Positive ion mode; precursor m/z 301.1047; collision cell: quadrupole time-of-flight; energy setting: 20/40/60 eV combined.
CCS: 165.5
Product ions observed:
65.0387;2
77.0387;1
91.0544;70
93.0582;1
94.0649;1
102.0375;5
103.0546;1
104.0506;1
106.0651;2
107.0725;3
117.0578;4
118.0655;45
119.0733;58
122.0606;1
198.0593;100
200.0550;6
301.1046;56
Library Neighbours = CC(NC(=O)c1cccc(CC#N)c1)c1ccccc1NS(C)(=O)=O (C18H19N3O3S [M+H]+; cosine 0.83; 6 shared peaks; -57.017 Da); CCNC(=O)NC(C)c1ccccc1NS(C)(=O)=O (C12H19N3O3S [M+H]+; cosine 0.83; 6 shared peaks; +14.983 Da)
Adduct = [M+H]+
Formula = C13H20N2O2S2
Fragments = 198.0593 C9H12NO2S+; 119.0733 C8H9N+; 118.0655 C8H8N+; 102.0375 C4H8NS+; 91.0544 C7H7+
Name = N-{2-methyl-3-[(thiomorpholin-4-yl)methyl]phenyl}methanesulfonamide
Smiles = O=S(C)(=O)Nc1cccc(CN2CCSCC2)c1C
